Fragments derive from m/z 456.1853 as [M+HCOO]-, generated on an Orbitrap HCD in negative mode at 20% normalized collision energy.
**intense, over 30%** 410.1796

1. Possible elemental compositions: C22H23F2N5O (+0.1 ppm), C12H29F4N7S2 (+2.2 ppm), C10H26F4N9O2P (-3.0 ppm), C20H28F2N3O2P (-3.9 ppm), C21H28ClF2N3O (-4.4 ppm); 46 CHNOPSFCl formulas within 5 ppm
2. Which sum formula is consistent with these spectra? C22H23F2N5O
3. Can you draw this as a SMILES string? CN(C)C(=O)c1cccnc1N1CCC(c2ncc(-c3ccc(F)c(F)c3)[nH]2)CC1
